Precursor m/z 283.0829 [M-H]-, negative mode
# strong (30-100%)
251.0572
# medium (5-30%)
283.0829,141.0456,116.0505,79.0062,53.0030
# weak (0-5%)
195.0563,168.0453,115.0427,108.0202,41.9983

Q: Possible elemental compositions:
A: C9H13ClN8O (+0.3 ppm), C9H12F4N4O2 (+1.9 ppm), C10H17FO8 (-2.0 ppm), C14H12N4O3 (-2.7 ppm), C7H17FN6OS2 (+4.4 ppm); 15 CHNOPSFCl formulas within 5 ppm
Q: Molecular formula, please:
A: C14H12N4O3
Q: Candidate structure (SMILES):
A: COC(=O)c1[nH]ncc1NC(=O)c1ccc2cc[nH]c2c1
Q: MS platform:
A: Orbitrap ID-X, MSn scans merged into one pseudo-MS2
Q: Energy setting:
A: merged NCE 20/30/40/60
